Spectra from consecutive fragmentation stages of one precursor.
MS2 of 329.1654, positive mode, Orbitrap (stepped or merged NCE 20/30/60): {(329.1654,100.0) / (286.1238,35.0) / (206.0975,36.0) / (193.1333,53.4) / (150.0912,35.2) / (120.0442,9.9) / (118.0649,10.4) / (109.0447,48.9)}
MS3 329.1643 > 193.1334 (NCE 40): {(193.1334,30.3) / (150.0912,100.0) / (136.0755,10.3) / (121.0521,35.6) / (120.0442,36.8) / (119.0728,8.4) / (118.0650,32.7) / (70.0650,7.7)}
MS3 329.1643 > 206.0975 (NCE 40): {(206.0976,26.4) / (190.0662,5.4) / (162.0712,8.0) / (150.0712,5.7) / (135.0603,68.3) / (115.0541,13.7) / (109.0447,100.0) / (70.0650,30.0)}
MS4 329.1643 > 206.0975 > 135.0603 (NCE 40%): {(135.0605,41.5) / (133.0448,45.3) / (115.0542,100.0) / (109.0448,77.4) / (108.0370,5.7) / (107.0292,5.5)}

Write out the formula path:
C19H22FN2O2+ -(C8H5FO)-> C11H17N2O+
C19H22FN2O2+ -(C7H9NO)-> C12H13FNO+
Adduct: [M+H]+
Formula: C19H21FN2O2
Smiles: COc1ccccc1N1CCN(C(=O)Cc2cccc(F)c2)CC1
